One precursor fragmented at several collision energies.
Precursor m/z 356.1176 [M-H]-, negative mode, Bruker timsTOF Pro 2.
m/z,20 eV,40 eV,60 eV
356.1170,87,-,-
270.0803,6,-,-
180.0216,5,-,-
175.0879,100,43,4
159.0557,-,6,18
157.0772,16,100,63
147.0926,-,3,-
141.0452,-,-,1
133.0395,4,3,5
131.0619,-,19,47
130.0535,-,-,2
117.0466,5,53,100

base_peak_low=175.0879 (C10H11N2O-); base_peak_high=117.0466 (C7H5N2-)
1. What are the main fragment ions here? 175.0879 C10H11N2O-; 159.0557 C9H7N2O-; 157.0772 C10H9N2-; 131.0619 C8H7N2-; 117.0466 C7H5N2-
2. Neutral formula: C19H20ClN3O2
3. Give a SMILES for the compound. Cc1ccc(Cl)cc1NCC(=O)N1c2ccccc2NC(=O)C1(C)C
